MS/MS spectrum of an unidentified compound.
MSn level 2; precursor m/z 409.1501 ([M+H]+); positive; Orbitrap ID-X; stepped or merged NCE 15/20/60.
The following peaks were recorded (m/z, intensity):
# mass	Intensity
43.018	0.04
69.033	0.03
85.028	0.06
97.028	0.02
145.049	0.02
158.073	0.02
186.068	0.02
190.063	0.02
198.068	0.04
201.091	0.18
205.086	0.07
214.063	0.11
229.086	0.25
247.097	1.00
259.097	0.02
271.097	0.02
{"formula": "C20H24O9", "smiles": "COc1cc(OC2OC(CO)C(O)C(O)C2O)c2c(O)c(C(C)=O)c(C)cc2c1", "name": "Torachrysone 8-O-Glucoside", "main_genus": "Rheum"}
